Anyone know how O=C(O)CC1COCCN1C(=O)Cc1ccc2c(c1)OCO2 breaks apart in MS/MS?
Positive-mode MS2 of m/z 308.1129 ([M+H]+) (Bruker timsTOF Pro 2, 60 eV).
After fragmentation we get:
strong (>30%): 77.039 [C6H5+] 86.060 [C4H8NO+] 135.045 [C8H7O2+]
medium (5-30%): 79.055 [C6H7+] 105.033 [C7H5O+]
Ion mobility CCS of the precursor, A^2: 167.0
